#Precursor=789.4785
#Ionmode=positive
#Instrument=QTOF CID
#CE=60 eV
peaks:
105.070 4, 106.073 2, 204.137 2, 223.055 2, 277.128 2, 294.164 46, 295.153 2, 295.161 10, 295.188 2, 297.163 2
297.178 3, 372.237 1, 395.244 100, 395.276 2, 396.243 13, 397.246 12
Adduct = [2M+H]+
Formula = C23H30N4O2
Fragments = 395.244 C23H31N4O2+; 105.070 C8H9+
Smiles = CC1CN(Cc2cccc(CNC(=O)c3cc(N4CCCC4)ccn3)c2)CCO1
